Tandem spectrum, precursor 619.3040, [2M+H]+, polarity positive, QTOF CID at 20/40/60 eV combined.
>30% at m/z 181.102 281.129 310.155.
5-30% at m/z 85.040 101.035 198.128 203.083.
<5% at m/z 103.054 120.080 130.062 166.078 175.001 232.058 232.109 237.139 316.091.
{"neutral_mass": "309.1477", "formula": "C18H19N3O2", "groups": "amide; urea; benzene ring", "smiles": "O=C1NCC(C(=O)NCC(c2ccccc2)c2ccccc2)N1"}
